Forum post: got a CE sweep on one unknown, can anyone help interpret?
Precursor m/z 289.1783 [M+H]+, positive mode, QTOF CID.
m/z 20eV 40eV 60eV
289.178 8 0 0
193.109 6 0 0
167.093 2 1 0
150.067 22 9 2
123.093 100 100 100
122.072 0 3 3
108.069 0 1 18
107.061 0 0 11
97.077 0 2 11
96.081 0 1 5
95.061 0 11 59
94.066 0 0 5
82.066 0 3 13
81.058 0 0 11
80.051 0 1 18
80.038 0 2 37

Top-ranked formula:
C14H20N6O
Elucidated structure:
Cc1c(C(C)NC(=O)c2cnc(N(C)C)cn2)cnn1C
